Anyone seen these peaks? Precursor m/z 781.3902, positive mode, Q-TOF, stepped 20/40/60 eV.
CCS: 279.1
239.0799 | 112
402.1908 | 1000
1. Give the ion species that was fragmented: [2M+Na]+
2. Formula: C21H25N5O2
3. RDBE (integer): 12
4. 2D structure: O=C(NCC(=O)N1CCCc2ccccc21)N1CCN(c2ccccn2)CC1
